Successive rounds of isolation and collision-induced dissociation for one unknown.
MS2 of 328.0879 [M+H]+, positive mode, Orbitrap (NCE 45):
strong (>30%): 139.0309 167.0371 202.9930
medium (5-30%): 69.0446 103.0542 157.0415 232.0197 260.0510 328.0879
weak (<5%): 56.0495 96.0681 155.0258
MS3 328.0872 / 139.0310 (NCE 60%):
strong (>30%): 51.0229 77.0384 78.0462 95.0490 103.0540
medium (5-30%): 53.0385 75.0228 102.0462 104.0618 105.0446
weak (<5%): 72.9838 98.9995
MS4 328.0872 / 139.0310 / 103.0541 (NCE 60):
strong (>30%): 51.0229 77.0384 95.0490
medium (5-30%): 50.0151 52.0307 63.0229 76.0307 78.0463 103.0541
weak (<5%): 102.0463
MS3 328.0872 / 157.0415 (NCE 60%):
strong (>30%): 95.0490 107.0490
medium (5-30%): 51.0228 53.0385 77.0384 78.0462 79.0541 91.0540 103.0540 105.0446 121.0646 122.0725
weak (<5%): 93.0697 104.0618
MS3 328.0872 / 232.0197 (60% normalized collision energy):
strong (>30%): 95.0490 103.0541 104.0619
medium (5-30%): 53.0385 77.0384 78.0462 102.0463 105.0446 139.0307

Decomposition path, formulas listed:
C14H19ClN3O2S+, minus C6H11N3O2S gives C8H8Cl+, minus ClH gives C8H7+
C14H19ClN3O2S+, minus C5H8N2 gives C9H11ClNO2S+
1. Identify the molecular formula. C14H18ClN3O2S
2. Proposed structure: Cc1cc(S(=O)(=O)NCCCn2ccnc2)c(C)cc1Cl
